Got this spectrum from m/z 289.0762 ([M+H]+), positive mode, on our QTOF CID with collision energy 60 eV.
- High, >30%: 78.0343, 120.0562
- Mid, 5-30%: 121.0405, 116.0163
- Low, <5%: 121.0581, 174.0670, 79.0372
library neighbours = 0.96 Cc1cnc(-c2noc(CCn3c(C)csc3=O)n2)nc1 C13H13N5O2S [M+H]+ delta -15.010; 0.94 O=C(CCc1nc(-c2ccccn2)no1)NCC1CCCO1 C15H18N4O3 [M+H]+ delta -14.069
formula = C13H12N4O2S
smiles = Cc1csc(=O)n1CCc1nc(-c2ccccn2)no1
name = 4-methyl-3-{2-[3-(pyridin-2-yl)-1,2,4-oxadiazol-5-yl]ethyl}-2,3-dihydro-1,3-thiazol-2-one
